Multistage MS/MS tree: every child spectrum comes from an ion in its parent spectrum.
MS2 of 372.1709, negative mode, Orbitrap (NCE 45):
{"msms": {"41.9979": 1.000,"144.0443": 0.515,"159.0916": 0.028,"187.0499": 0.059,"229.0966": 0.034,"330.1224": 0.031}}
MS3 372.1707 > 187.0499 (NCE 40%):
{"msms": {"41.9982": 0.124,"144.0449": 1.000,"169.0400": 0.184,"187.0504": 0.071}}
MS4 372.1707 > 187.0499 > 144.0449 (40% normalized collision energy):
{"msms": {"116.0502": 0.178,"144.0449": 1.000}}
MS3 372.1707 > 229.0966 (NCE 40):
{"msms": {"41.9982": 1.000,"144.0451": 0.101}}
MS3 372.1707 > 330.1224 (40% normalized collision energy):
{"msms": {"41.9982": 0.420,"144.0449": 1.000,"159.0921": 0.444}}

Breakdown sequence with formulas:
C23H22N3O2- -(C13H15N)-> C10H7N2O2- -(CHNO)-> C9H6NO-
C23H22N3O2- -(C10H9N)-> C13H13N2O2-
C23H22N3O2- -(C3H6)-> C20H16N3O2-
Question: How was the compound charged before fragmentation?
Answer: [M-H]-
Question: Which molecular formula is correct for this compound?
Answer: C23H23N3O2
Question: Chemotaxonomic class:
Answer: Isoquinolones and derivatives
Question: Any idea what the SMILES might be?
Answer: CC(C)n1cc(C(=O)NCCc2c[nH]c3ccccc23)c2ccccc2c1=O
